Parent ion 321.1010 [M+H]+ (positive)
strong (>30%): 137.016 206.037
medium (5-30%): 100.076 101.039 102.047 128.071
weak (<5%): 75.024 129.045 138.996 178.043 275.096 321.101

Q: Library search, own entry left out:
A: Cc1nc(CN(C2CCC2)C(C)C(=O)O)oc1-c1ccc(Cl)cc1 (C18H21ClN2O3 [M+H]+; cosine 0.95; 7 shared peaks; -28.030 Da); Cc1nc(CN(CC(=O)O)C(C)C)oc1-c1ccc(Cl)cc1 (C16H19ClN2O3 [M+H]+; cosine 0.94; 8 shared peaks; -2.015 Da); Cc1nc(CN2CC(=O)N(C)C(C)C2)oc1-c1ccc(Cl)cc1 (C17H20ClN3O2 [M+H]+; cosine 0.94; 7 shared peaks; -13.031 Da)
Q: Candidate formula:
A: C16H17ClN2O3
Q: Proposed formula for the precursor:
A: C16H18ClN2O3+
Q: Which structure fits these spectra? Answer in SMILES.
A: Cc1nc(CN2CCCC2C(=O)O)oc1-c1ccc(Cl)cc1
Q: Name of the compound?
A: 1-{[5-(4-chlorophenyl)-4-methyl-1,3-oxazol-2-yl]methyl}pyrrolidine-2-carboxylic acid
Q: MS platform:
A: Bruker timsTOF Pro 2
Q: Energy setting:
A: stepped 20/40/60 eV
Q: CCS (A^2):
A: 175.8
